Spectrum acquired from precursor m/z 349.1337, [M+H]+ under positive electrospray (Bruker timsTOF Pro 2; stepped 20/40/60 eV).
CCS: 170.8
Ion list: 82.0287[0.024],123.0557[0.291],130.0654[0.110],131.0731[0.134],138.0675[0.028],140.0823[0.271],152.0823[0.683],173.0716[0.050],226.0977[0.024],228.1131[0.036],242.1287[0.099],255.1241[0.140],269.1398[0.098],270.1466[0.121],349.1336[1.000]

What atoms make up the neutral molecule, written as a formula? C16H20N4O3S. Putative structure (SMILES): C1c2ccccc2N(S(C)(=O)=O)CCN1c1cc(C)nc(OC)n1.
